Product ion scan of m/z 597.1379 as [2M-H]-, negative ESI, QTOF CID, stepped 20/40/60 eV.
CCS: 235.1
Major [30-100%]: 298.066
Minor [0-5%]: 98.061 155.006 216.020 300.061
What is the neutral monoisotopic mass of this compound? 299.0724
Proposed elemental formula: C14H15ClFNO3
Groups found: carboxylic acid; amide; benzene ring; aryl fluoride; aryl chloride
Assigned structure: C=CCCC(=O)NC(CC(=O)O)c1ccc(Cl)c(F)c1
